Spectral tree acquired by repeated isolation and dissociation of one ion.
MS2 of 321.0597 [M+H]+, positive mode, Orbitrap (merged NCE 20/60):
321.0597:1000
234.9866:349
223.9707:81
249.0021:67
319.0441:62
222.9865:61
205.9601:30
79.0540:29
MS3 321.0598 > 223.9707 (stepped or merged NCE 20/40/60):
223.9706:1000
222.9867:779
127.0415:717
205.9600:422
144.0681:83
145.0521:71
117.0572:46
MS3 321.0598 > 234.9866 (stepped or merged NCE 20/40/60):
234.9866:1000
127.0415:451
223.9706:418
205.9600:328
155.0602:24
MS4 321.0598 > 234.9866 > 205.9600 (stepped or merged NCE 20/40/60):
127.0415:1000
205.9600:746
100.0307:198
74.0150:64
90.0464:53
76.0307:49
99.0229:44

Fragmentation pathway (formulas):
C15H18BrN2O+ -(C5H10O)-> C10H8BrN2+ -(CH3N)-> C9H5BrN+
State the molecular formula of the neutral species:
C15H17BrN2O
What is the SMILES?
c1(Br)ccc2ccc(N3CCC(CO)CC3)nc2c1
